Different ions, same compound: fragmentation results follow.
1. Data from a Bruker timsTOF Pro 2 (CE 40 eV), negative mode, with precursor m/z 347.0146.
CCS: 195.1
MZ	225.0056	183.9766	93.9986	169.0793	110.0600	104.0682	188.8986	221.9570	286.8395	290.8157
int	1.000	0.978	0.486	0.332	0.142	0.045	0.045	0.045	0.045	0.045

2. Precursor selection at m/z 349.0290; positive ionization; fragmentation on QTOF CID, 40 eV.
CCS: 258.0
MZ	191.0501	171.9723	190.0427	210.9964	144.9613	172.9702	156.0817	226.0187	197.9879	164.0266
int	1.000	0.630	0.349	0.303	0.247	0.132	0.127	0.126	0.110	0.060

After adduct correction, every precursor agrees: 348.0219 from 347.0146 as [M-H]-, 348.0217 from 349.0290 as [M+H]+.
1. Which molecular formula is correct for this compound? C12H14Cl2N4O2S
2. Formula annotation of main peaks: from the [M-H]- precursor, 93.9986 CH4NO2S-
3. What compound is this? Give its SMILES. CC(C)(NS(C)(=O)=O)c1cn(-c2cc(Cl)cc(Cl)c2)nn1
4. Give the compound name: N-{2-[1-(3,5-dichlorophenyl)-1H-1,2,3-triazol-4-yl]propan-2-yl}methanesulfonamide
